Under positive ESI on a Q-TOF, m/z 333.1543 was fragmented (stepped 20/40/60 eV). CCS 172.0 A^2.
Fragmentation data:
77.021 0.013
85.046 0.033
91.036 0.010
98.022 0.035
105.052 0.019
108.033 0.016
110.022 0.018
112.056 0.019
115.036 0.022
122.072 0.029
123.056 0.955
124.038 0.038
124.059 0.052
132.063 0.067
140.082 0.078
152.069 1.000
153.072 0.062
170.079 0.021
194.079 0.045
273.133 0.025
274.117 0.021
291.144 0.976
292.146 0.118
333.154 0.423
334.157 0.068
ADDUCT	[M+H]+
NEUTRAL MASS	332.1460
CANDIDATE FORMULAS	C10H25ClN4O6 (+2.3 ppm), C14H19F3N4O2 (+3.0 ppm), C10H26Cl2N6O2 (-7.2 ppm), C13H27ClF2N2OS (-9.2 ppm); 50 CHNOPSFCl formulas within 10 ppm
FORMULA	C14H19F3N4O2
GROUPS	amide, piperidine, pyrazole, trifluoromethyl
SMILES	C(F)(F)(F)C1CCC(NC(=O)c2cc(CC)n[nH]2)CN1C(C)=O
NAME	N-[1-acetyl-6-(trifluoromethyl)piperidin-3-yl]-3-ethyl-1H-pyrazole-5-carboxamide
